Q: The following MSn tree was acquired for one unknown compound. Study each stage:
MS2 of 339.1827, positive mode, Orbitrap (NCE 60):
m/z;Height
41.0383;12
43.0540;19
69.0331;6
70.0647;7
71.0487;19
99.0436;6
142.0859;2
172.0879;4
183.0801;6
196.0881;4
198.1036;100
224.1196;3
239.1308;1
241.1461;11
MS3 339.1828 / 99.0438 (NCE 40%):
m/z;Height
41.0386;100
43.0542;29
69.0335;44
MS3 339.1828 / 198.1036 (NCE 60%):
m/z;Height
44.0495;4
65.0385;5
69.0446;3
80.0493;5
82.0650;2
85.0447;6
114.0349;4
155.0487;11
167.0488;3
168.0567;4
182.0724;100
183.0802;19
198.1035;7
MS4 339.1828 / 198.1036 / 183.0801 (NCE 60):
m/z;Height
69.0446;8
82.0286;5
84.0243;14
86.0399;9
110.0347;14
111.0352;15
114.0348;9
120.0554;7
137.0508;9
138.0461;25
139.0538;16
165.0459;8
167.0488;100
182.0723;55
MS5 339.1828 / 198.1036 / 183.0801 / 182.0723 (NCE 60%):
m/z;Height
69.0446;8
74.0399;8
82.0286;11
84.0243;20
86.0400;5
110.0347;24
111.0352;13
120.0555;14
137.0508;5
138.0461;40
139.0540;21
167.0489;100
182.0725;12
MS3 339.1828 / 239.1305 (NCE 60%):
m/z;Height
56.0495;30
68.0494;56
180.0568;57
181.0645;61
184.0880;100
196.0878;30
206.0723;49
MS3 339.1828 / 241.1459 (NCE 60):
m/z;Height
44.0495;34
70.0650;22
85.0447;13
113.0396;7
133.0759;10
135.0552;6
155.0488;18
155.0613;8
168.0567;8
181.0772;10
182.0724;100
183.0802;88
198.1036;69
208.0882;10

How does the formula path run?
C16H24FN4O3+, minus C11H17FN4O gives C5H7O2+
C16H24FN4O3+, minus C7H11NO2 gives C9H13FN3O+, minus CH3 gives C8H10FN3O+, minus H gives C8H9FN3O+
C16H24FN4O3+, minus C5H8O2 gives C11H16FN4O+
C16H24FN4O3+, minus C5H6O2 gives C11H18FN4O+
State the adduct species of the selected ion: [M+H]+. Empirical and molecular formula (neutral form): C16H23FN4O3. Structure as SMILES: CC(C)c1nc(N2CCN(C(=O)C3CCOC3)CC2)[nH]c(=O)c1F.
